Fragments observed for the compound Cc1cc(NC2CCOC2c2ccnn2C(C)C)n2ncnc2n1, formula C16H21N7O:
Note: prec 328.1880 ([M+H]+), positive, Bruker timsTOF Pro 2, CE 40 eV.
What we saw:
m/z: 81.0453; Int: 16
m/z: 109.0513; Int: 100
m/z: 109.0765; Int: 14
m/z: 119.0612; Int: 19
m/z: 121.0766; Int: 35
m/z: 137.0716; Int: 15
m/z: 149.1078; Int: 13
m/z: 150.0779; Int: 73
m/z: 160.0875; Int: 16
m/z: 161.1080; Int: 32
m/z: 172.0872; Int: 32
m/z: 179.1183; Int: 17
m/z: 184.0874; Int: 60
m/z: 202.0981; Int: 48
m/z: 215.1048; Int: 17
m/z: 244.1457; Int: 19
m/z: 256.1308; Int: 40
m/z: 268.1311; Int: 54
m/z: 286.1418; Int: 21
m/z: 298.1777; Int: 18
CCS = 175.7
